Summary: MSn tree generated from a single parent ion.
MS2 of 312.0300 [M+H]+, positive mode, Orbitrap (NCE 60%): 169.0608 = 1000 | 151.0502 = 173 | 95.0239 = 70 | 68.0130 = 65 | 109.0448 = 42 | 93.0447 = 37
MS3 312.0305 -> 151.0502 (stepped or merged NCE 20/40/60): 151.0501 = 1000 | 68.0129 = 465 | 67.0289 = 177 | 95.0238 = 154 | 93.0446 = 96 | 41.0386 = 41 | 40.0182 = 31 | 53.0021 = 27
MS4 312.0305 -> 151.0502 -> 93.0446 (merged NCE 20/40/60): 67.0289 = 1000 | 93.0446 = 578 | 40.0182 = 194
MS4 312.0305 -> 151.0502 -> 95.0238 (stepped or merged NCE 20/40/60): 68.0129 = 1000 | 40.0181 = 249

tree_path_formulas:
C13H12Cl2N3O2+ -(C6H5Cl2N)-> C7H7N2O2+ -(C2H2O2)-> C5H5N2+
C13H12Cl2N3O2+ -(C6H5Cl2N)-> C7H7N2O2+ -(C3H4O)-> C4H3N2O+
FORMULA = C13H11Cl2N3O2
SMILES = c1c(C(=O)Nc2ccc(Cl)cc2Cl)nn2c1OCCC2
